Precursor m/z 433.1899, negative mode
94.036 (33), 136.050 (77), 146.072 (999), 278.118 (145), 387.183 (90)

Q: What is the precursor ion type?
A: [M+HCOO]-
Q: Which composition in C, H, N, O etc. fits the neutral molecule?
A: C23H24N4O2
Q: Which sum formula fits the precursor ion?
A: C24H25N4O4-
Q: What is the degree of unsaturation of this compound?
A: 14
Q: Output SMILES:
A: CC(NC(=O)C1CC(O)CN1c1ccncn1)c1ccc(-c2ccccc2)cc1
Q: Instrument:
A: Bruker timsTOF Pro 2
Q: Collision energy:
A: 40 eV
Q: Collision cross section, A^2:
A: 210.9
